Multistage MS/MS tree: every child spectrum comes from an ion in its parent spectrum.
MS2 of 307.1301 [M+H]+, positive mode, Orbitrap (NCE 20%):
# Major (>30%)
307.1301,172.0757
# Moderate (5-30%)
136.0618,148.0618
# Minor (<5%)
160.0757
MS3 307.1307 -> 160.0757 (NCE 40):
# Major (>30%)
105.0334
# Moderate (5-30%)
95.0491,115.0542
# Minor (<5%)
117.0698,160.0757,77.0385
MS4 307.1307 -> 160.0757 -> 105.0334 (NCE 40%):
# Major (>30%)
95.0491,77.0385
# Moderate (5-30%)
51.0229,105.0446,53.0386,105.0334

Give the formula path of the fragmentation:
C16H15N6O+ -(C6H5N5)-> C10H10NO+ -(C3H5N)-> C7H5O+
Neutral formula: C16H14N6O
Please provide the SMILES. c12ncnc(NCCc3coc(-c4ccccc4)n3)c1cn[nH]2
